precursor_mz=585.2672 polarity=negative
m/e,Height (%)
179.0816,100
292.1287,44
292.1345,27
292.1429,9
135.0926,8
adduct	[2M-H]-
formula	C14H19N3O4
precursor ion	C28H37N6O8-
smiles	O=C(O)C1COCCN1C(=O)c1ccn(C2CCCC2)n1
instrument	Bruker timsTOF Pro 2
collision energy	40 eV
ccs	229.4
